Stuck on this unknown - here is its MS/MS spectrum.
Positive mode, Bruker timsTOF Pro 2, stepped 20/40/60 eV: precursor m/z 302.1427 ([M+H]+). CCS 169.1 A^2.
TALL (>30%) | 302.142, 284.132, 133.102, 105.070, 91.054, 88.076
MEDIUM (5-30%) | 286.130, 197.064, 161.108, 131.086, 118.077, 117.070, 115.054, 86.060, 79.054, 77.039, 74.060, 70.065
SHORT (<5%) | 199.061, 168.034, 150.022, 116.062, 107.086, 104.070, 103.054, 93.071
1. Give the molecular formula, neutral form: C14H23NO4S
2. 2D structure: CC(C)(C)c1ccc(S(=O)(=O)N(CCO)CCO)cc1
